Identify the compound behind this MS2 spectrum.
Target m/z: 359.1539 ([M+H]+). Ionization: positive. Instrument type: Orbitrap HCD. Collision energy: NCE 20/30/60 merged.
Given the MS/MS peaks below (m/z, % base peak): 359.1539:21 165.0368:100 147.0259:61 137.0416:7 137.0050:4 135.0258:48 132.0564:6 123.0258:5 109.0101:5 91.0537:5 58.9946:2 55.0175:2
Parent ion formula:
C18H23N4O2S+
Key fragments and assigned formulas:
165.0368 C9H9OS+, 147.0259 C9H7S+, 137.0416 C8H9S+, 135.0258 C8H7S+, 123.0258 C7H7S+
What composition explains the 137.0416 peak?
C8H9S+
Write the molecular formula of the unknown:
C18H22N4O2S
Structure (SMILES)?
CCSc1ccccc1C(=O)N1CCC(n2cc(NC(C)=O)cn2)C1
